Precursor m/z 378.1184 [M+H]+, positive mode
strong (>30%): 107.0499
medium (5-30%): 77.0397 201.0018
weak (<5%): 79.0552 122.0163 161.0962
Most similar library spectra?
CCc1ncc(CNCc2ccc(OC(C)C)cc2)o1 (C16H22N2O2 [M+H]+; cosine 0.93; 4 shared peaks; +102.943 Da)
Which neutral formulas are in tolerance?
C13H20ClN5O6 (+2.4 ppm), C19H20FNO4S (+3.8 ppm), C17H22F3NOS2 (+4.3 ppm), C20H13F2N5O (+6.1 ppm), C11H19F4N5O3S (-8.9 ppm); 118 CHNOPSFCl formulas within 10 ppm
Which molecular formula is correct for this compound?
C19H20FNO4S
Peak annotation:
201.0018 C8H6FO3S+
Loss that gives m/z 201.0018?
C11H15NO
Double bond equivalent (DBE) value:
10
Annotation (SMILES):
c1cc(S(C)(=O)=O)cc(C(=O)N(Cc2cccc(O)c2)CC2CC2)c1F
Which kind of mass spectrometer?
Bruker timsTOF Pro 2
CE:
40 eV
CCS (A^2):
204.5
